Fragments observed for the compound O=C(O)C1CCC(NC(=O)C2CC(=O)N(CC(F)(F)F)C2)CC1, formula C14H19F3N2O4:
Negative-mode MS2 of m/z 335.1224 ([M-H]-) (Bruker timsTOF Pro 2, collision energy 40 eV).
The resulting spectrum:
<masses>98.0233 99.0082 103.9952 111.0085 124.0758 142.0876 152.1083 166.0458 172.0221 180.1028 181.0353 192.0294 205.0415 210.0377 315.1207 335.1237</masses>
<heights>13 36 8 13 7 17 36 5 5 100 6 5 8 6 10 7</heights>
<assignment>"C2H3F3N-" "" "C3F2NO-" "" "C7H10NO-" "C7H12NO2-" "C9H14NO-" "" "C7H4F2NO2-" "C10H14NO2-" "C6H6F3NO2-" "" "" "" "" "C14H18F3N2O4-"</assignment>
